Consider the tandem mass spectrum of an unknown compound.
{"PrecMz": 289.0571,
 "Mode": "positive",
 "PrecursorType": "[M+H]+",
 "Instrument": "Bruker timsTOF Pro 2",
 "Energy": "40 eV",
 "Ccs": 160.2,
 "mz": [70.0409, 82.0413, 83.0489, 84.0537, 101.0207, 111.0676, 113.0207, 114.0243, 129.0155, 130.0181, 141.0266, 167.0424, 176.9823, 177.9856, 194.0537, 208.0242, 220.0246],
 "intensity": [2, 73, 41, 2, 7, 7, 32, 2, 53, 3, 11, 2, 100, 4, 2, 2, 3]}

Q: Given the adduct [M+H]+, what is the neutral mass? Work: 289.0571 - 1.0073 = 288.0498 Da.
Mass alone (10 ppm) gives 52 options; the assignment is C10H10F2N4O2S, error +2.0 ppm, RDBE 7.
Candidate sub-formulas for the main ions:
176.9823 C6H3F2O2S+, loss of C4H8N4
113.0207 C6H3F2+, loss of C4H8N4O2S
Annotation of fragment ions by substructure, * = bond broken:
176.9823 *S(=O)(=O)c1ccc(F)cc1F
113.0207 *c1ccc(F)cc1F
Confirmed: CN(Cc1nnc[nH]1)S(=O)(=O)c1ccc(F)cc1F (C10H10F2N4O2S).
